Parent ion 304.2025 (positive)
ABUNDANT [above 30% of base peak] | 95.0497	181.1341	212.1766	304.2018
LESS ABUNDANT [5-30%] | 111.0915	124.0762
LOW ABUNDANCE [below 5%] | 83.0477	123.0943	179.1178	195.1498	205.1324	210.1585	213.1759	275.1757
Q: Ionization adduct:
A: [M+H]+
Q: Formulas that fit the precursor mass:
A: C10H25N9S (-0.5 ppm), C17H25N3O2 (+1.8 ppm), C12H26ClN7 (+4.6 ppm), C15H24F3N3 (+9.9 ppm); 10 CHNOPSFCl formulas within 10 ppm
Q: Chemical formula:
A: C17H25N3O2
Q: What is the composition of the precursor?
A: C17H26N3O2+
Q: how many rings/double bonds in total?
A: 7
Q: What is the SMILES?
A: Cc1nn(C)c(C)c1C1OCCC1CNCc1ccoc1C
Q: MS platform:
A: Bruker timsTOF Pro 2
Q: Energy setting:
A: 20 eV
Q: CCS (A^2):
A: 168.5
